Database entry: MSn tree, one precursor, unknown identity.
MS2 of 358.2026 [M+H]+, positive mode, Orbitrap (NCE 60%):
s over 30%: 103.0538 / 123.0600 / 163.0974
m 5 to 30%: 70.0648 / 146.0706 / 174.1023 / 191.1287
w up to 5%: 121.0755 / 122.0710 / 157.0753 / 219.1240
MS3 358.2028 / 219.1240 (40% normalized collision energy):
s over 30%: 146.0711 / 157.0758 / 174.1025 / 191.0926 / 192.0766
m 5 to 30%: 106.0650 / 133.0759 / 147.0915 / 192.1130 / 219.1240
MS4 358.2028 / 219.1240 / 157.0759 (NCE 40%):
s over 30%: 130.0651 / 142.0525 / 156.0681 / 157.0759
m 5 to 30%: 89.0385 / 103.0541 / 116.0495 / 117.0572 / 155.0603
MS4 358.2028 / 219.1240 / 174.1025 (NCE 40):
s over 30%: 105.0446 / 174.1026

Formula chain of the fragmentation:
C19H25FN5O+, minus C8H10FN gives C11H15N4O+, minus CH6N2O gives C10H9N2+
C19H25FN5O+, minus C8H10FN gives C11H15N4O+, minus CH3NO gives C10H12N3+
Q: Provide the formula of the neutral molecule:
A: C19H24FN5O
Q: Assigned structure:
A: Cc1nc(C(N)=O)nc(N2CCC(NC(C)c3ccccc3F)C2)c1C
